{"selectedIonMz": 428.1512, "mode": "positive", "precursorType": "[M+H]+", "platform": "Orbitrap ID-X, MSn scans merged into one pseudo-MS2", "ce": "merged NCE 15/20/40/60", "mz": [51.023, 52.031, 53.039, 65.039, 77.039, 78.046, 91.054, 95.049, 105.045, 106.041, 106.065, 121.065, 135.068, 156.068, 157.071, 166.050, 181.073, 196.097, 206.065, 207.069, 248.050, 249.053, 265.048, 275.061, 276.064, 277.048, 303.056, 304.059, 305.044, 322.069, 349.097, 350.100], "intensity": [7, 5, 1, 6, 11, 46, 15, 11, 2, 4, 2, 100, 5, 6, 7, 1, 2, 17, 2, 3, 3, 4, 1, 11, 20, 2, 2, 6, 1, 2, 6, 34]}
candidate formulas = C13H20F3N7O6 (+2.8 ppm), C23H25NO5S (-3.3 ppm), C13H21ClF3N9O2 (-4.6 ppm); 91 CHNOPSFCl formulas within 5 ppm
formula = C23H25NO5S
precursor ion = C23H26NO5S+
fragments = 275.061 C14H13NO3S+, 196.097 C10H14NO3+, 121.065 C8H9O+, 95.049 C6H7O+, 91.054 C7H7+, 78.046 C6H6+, 77.039 C6H5+, 65.039 C5H5+
groups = amide; methoxy; benzene ring; thiophene
smiles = COc1ccc(CN(C(=O)Cc2cccs2)c2cc(OC)c(OC)c(OC)c2)cc1
name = VII-31
